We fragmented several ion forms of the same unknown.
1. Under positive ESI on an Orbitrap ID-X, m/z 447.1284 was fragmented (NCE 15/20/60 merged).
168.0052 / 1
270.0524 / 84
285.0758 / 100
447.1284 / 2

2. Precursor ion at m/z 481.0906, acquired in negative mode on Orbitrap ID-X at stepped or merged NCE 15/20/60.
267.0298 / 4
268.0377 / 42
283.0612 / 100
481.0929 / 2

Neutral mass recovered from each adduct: 446.1211 from 447.1284 as [M+H]+; 446.1212 from 481.0906 as [M+Cl]-.
{"formula": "C22H22O10", "fragments": "from the [M+Cl]- precursor, 283.0612 C16H11O5-; 268.0377 C15H8O5-; 267.0298 C15H7O5-", "class": "Flavonoids", "smiles": "COc1c(OC2OC(CO)C(O)C(O)C2O)cc2oc(-c3ccccc3)cc(=O)c2c1O", "name": "Oroxylin 7-O-glucoside"}
